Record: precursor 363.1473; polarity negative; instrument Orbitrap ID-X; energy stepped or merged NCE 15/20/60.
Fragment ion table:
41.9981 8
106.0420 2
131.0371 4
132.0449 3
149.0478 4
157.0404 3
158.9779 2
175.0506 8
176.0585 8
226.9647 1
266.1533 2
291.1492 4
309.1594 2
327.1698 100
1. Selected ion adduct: [M+Cl]-
2. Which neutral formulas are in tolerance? C15H28F3O2P (0.0 ppm), C13H25N6O2P (+0.7 ppm), C19H24N2O3 (-2.4 ppm), C11H26ClFN6O2 (-3.3 ppm); 18 CHNOPSFCl formulas within 5 ppm
3. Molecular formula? C19H24N2O3
4. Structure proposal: CC(CCc1ccccc1)NCC(O)c1ccc(O)c(C(N)=O)c1
5. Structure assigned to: labetalol
